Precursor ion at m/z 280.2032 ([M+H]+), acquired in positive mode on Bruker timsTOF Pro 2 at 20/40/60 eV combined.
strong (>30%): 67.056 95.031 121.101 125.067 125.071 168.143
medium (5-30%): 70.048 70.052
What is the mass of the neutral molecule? 279.1947
Formulas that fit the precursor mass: C12H26FN3O3 (+0.4 ppm), C13H30NO3P (-1.5 ppm), C14H30ClNO2 (-2.1 ppm), C15H25N3O2 (+4.5 ppm); 10 CHNOPSFCl formulas within 10 ppm
State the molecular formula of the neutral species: C15H25N3O2
What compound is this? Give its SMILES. CC1(C)CN(CC(O)Cn2cccn2)C1C1CCCO1
